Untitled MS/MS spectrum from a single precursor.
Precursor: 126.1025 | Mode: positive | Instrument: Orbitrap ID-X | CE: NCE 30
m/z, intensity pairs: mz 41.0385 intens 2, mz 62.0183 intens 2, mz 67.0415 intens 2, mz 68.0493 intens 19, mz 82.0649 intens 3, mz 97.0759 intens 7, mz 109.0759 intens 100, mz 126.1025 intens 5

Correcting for [M+H]+, the parent compound comes out at 126.1025 - 1.0073 = 125.0952 Da.
With 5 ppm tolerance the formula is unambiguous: C6H11N3 (-0.6 ppm, RDBE 3).
Sub-formulas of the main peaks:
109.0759 C6H9N2+, loss of ammonia (H3N)
97.0759 C5H9N2+, loss of CH3N
Substructure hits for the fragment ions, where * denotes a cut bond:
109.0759 *CCc1cn(C)cn1
97.0759 *Cc1cn(C)cn1
NP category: Alkaloids / Histidine alkaloids
Top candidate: 1-Methylhistamine, C6H11N3, SMILES NCCc1cn(C)cn1
